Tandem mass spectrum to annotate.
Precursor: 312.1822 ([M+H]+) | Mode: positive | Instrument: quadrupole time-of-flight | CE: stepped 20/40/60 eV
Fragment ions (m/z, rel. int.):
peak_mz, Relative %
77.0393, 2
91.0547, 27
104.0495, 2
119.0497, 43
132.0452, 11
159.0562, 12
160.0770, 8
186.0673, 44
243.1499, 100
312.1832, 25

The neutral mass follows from [M+H]+ as 312.1822 - 1.0073 = 311.1749 Da.
Candidate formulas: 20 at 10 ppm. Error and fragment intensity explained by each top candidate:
C9H23ClFN9 +0.1 ppm, 87%
C17H21N5O +1.0 ppm, 100%
C14H22FN5O2 -2.7 ppm, 78%
C12H21F4N5 +5.2 ppm, 70%
We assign C17H21N5O, which fits the MS/MS peaks best (+1.0 ppm; RDBE = 10).
Peak-by-peak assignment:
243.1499 C15H19N2O+, loss of C2H3N3
186.0673 C10H8N3O+, loss of C7H14N2
160.0770 C10H10NO+, loss of C7H12N4
132.0452 C8H6NO+, loss of C9H16N4
119.0497 C8H7O+, loss of C9H15N5
91.0547 C7H7+, loss of C10H15N5O; benzyl/tropylium
Suggested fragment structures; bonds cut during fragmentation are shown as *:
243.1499 *Cc1ccccc1C(=O)N1CCN(C2CC2)CC1
186.0673 *C(=O)c1ccccc1Cn1cncn1
119.0497 *Cc1ccccc1C(*)=O
91.0547 *Cc1ccccc1*
Annotation: O=C(c1ccccc1Cn1cncn1)N1CCN(C2CC2)CC1, C17H21N5O
